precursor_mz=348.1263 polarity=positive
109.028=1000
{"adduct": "[M+H]+", "formula": "C18H21NO4S", "groups": "ester; amide; furan; thiophene", "name": "ethyl 2-[(2-methyl-3-furoyl)amino]-5,6,7,8-tetrahydro-4H-cyclohepta[b]thiophene-3-carboxylate", "smiles": "CCOC(=O)c1c(NC(=O)c2ccoc2C)sc2c1CCCCC2", "instrument": "Orbitrap ID-X", "collision_energy": "NCE 60%"}
